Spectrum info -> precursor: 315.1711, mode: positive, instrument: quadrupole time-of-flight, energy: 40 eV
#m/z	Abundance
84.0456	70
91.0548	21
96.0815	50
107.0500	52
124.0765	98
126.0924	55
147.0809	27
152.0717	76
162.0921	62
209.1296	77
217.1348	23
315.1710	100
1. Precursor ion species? [M+H]+
2. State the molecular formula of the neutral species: C18H22N2O3
3. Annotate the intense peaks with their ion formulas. 209.1296 C11H17N2O2+, 152.0717 C8H10NO2+, 124.0765 C7H10NO+
4. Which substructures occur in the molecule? amide; benzene ring
5. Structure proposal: CCCc1nc(C)c(C(=O)N2Cc3ccccc3OCC2C)o1
6. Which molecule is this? 3-methyl-4-(4-methyl-2-propyl-1,3-oxazole-5-carbonyl)-2,3,4,5-tetrahydro-1,4-benzoxazepine
